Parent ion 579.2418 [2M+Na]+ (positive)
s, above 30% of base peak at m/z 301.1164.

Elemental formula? C14H18N2O4. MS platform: Bruker timsTOF Pro 2. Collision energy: 20/40/60 eV combined. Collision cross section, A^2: 217.3.
